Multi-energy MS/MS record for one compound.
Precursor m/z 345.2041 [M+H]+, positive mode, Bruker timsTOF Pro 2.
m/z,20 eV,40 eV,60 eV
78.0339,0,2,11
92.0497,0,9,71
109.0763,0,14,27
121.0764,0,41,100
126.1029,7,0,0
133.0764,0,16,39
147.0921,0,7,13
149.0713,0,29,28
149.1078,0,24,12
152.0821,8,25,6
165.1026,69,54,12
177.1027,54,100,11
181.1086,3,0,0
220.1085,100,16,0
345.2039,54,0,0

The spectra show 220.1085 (C11H14N3O2+) as the strongest signal at low energy, with 121.0764 (C7H9N2+) taking its place at high energy.
1. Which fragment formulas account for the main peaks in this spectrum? 220.1085 C11H14N3O2+; 177.1027 C10H13N2O+; 165.1026 C9H13N2O+; 152.0821 C7H10N3O+; 149.1078 C9H13N2+; 149.0713 C8H9N2O+; 147.0921 C9H11N2+; 133.0764 C8H9N2+
2. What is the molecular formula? C17H24N6O2
3. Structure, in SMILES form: Cn1cc(CCNC(=O)NCc2cccnc2N2CCOCC2)cn1
